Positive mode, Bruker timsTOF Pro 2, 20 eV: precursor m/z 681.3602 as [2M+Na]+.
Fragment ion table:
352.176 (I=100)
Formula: C17H23N5O2
Rdbe: 9
